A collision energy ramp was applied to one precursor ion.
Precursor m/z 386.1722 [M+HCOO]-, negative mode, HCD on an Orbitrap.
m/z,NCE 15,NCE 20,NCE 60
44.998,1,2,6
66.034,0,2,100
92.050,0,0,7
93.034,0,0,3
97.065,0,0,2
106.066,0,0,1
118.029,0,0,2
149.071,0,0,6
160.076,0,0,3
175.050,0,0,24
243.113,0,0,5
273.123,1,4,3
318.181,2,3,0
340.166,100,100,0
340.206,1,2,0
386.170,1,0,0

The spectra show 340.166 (C19H22N3O3-) as the strongest signal at low energy, with 66.034 (C4H4N-) taking its place at high energy.
1. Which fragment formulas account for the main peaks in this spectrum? 340.166 C19H22N3O3-; 175.050 C9H7N2O2-; 66.034 C4H4N-
2. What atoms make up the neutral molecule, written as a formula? C19H23N3O3
3. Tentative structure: CNC(=O)c1cccc(NC(=O)CC2(n3cccc3)CCOCC2)c1
